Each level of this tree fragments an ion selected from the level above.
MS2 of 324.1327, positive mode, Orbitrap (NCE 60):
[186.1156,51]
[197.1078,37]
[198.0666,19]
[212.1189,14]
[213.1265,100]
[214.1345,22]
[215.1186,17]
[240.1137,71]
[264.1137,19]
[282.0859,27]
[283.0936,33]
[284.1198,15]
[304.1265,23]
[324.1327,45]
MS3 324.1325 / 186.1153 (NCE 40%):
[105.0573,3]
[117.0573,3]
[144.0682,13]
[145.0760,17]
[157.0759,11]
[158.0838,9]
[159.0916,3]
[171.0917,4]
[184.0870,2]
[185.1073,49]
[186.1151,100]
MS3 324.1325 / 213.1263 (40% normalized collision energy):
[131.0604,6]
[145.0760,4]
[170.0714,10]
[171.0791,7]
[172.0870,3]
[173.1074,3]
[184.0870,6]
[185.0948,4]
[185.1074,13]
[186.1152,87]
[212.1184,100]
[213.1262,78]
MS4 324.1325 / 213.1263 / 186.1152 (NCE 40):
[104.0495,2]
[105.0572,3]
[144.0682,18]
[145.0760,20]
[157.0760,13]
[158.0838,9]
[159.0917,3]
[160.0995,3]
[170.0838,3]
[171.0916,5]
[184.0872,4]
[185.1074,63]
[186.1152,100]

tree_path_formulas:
C16H17F3N3O+, minus C4H3F3NO gives C12H14N2+
{"adduct": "[M+H]+", "formula": "C16H16F3N3O", "smiles": "O=C(CC(F)(F)F)Nc1cccc(-c2cn3c(n2)CCCC3)c1", "name": "3,3,3-trifluoro-N-(3-{5H,6H,7H,8H-imidazo[1,2-a]pyridin-2-yl}phenyl)propanamide"}
